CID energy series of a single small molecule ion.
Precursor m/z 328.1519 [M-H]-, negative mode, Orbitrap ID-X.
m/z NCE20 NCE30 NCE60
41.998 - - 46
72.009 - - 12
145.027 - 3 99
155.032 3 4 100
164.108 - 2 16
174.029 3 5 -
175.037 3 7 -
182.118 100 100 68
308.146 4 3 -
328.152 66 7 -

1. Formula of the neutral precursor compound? C17H22F3NO2
2. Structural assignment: N(CC(O)c1ccc(C(F)(F)F)cc1)C(=O)CC1CCCCC1
